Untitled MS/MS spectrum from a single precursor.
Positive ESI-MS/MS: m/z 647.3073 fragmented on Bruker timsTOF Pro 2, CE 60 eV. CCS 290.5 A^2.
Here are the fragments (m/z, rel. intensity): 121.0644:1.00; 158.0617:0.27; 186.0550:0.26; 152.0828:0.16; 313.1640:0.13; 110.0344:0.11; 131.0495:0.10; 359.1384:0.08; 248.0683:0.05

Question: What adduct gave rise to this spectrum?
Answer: [2M+Na]+
Question: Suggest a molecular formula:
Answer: C17H20N4O2
Question: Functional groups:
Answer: urea; benzene ring; furan; pyrazole
Question: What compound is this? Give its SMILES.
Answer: CC(C)n1cc(NC(=O)N(C)Cc2cc3ccccc3o2)cn1
